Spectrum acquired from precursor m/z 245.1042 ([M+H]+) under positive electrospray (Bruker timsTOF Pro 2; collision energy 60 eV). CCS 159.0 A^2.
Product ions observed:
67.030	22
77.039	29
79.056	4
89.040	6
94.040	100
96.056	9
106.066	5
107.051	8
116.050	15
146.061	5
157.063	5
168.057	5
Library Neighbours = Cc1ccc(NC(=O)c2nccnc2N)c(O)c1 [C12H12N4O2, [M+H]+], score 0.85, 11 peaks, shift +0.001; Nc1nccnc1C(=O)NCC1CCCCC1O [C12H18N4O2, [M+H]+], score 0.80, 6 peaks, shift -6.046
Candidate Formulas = C10H17N2O3P (-3.1 ppm), C12H12N4O2 (+3.7 ppm), C8H17FO7 (+4.5 ppm), C9H16ClF3N2 (+6.2 ppm), C11H16O6 (+9.2 ppm); 15 CHNOPSFCl formulas within 10 ppm
Formula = C12H12N4O2
Groups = amide; phenol; benzene ring
Smiles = Cc1cccc(NC(=O)c2nccnc2N)c1O
